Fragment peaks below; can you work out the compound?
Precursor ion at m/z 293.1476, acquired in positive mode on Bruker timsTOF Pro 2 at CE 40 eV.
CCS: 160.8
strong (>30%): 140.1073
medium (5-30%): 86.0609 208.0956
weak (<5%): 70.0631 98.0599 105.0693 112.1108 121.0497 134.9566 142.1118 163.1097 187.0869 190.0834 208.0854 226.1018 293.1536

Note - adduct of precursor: [M+Na]+. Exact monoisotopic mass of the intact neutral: 270.1580. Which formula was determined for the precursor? C13H22N2NaO4+. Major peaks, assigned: 208.0956 C9H15NNaO3+, 140.1073 C8H14NO+, 86.0609 C4H8NO+. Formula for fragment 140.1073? C8H14NO+. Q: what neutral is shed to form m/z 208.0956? C4H7NO. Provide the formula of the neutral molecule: C13H22N2O4. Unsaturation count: 4. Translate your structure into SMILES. O=C(O)CCN(C)C(=O)C(C(C)C)N1CCCC1=O. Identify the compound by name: 3-[N,3-dimethyl-2-(2-oxopyrrolidin-1-yl)butanamido]propanoic acid.
